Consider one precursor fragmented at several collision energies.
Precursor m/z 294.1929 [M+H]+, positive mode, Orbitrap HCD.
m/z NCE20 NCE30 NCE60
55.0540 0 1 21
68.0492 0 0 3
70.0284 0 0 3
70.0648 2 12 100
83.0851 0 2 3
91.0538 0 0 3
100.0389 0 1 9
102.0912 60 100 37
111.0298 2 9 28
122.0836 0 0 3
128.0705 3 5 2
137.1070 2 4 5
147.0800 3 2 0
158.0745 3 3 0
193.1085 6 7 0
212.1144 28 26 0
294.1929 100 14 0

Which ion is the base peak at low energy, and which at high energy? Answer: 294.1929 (C14H24N5O2+) and 70.0648 (C4H8N+), respectively.
- What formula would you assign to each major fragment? 212.1144 C8H14N5O2+, 111.0298 C3H3N4O+, 102.0912 C5H12NO+, 70.0648 C4H8N+, 55.0540 C4H7+
- Elemental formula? C14H23N5O2
- Structure, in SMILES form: COC1CCN(C(=O)Nc2ncn(C3CCCCC3)n2)C1
